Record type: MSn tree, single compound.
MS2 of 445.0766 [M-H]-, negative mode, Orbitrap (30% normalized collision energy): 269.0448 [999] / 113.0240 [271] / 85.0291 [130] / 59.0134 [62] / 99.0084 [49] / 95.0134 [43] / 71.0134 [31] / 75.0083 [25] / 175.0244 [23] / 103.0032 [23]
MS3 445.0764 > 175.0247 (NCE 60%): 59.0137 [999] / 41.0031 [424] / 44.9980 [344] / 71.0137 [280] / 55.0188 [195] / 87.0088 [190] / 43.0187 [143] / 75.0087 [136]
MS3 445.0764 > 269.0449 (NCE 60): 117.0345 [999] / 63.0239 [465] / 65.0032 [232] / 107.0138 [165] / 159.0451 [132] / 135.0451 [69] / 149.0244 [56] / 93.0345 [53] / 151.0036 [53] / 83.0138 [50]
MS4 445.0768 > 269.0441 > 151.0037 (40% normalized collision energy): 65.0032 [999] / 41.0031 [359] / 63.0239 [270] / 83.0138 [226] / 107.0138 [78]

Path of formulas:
C21H17O11- -(C15H10O5)-> C6H7O6-
C21H17O11- -(C6H8O6)-> C15H9O5-
Q: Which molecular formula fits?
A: C21H18O11
Q: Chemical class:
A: Flavonoids / Flavonoid glycosides
Q: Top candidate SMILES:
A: O=C(O)C1OC(Oc2cc(O)c3c(=O)cc(-c4ccc(O)cc4)oc3c2)C(O)C(O)C1O
Q: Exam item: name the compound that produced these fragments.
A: apigenin-7-O-glucuronide
